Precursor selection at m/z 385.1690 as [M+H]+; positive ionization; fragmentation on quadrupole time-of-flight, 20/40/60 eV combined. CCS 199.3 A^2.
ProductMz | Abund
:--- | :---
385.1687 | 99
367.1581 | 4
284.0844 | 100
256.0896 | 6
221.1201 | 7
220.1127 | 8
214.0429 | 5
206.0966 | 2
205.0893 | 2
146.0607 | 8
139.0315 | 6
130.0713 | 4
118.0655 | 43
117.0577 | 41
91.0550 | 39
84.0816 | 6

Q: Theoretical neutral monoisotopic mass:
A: 384.1605
Q: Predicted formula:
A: C22H25ClN2O2
Q: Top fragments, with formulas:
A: 284.0844 C17H15ClNO+, 221.1201 C16H15N+, 220.1127 C16H14N+, 146.0607 C9H8NO+, 139.0315 C8H8Cl+, 118.0655 C8H8N+, 117.0577 C8H7N+, 91.0550 C7H7+
Q: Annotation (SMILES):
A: O=C(c1cccc(NC2CC(c3ccccc3Cl)C2)c1)N1CCCC(O)C1
Q: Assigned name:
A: 1-(3-{[3-(2-chlorophenyl)cyclobutyl]amino}benzoyl)piperidin-3-ol
